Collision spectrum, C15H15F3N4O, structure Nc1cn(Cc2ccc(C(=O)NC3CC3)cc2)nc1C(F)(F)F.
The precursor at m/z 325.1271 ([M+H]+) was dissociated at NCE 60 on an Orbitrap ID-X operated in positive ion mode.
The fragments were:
+++ [over 30%]: m/z 118.041 90.046 89.038 [C7H5+]
++ [5 to 30%]: m/z 220.069 [C11H8F2N3+] 170.071 [C10H8N3+] 143.073 105.033 [C7H5O+] 95.049 66.046
+ [up to 5%]: m/z 240.075 [C11H9F3N3+] 106.065 [C7H8N+] 69.045
